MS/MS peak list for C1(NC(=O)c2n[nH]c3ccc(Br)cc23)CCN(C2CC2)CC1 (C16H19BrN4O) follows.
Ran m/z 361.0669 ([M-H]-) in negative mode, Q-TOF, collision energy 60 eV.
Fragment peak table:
• (78.9188,100)
• (194.9564,26)
• (333.0298,3)
CCS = 187.5
